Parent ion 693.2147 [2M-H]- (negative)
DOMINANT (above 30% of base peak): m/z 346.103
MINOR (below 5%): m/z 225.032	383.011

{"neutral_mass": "347.1115", "formula": "C14H19F2N3O3S", "instrument": "Bruker timsTOF Pro 2", "collision_energy": "20 eV", "ccs": "246.5"}
